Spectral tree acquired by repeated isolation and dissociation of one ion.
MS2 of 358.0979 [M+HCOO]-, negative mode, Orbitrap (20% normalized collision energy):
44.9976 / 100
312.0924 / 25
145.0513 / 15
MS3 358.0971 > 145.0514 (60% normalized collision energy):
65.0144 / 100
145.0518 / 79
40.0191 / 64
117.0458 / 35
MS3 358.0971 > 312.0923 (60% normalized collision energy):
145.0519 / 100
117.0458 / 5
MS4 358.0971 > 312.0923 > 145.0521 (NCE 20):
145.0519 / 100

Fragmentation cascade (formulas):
C16H16N5O3S- -(C9H11NO3S)-> C7H5N4-
C16H16N5O3S- -(CH2O2)-> C15H14N5OS- -(C8H9NOS)-> C7H5N4-
FORMULA: C15H15N5OS
SMILES: O=C(Cc1ccsc1)NCCn1ccc(-c2cnccn2)n1
